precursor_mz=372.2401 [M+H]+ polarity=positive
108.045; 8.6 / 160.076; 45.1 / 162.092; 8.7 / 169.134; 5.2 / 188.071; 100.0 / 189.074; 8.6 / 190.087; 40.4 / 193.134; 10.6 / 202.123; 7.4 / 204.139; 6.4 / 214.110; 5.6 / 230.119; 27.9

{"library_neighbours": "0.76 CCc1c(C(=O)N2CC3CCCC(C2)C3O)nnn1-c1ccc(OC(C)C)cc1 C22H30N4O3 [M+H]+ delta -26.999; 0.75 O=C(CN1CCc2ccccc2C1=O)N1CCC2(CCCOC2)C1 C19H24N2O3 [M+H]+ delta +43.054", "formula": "C20H29N5O2", "fragments": "108.045 C6H6NO+", "smiles": "CCc1c(C(=O)N2CCC(CNC)C2)nnn1-c1ccc(OC(C)C)cc1", "instrument": "Bruker timsTOF Pro 2", "collision_energy": "40 eV", "ccs": "202.8"}
